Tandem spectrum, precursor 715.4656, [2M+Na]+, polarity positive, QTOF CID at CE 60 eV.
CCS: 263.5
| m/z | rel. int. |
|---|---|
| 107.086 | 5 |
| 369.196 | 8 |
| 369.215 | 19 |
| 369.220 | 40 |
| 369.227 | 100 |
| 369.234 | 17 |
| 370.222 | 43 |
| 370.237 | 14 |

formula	C19H30N4O2
fragments	369.227 C19H30N4NaO2+
smiles	Cc1ccc(CCNC(=O)C2CCCN(C(=O)NCC(C)C)C2)cn1
